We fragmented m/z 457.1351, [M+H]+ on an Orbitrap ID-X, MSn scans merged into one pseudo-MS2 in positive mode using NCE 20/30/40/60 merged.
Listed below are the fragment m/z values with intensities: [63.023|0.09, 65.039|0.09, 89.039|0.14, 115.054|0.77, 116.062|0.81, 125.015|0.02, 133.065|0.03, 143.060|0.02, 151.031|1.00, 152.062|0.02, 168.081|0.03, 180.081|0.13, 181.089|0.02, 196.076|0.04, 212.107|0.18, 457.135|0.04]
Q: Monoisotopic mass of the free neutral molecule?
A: 456.1274
Q: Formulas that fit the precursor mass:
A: C24H25ClN2O3S (+0.8 ppm), C16H21ClN8O6 (+1.2 ppm), C14H25F4N2O8P (-1.4 ppm), C15H31Cl2FN2O6S (+3.1 ppm), C15H25ClN4O10 (+4.2 ppm); 163 CHNOPSFCl formulas within 5 ppm
Q: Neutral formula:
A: C24H25ClN2O3S
Q: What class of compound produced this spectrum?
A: Sulfanilides
Q: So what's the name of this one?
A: kn-92
Q: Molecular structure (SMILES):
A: COc1ccc(S(=O)(=O)Nc2ccccc2CN(C)CC=Cc2ccc(Cl)cc2)cc1
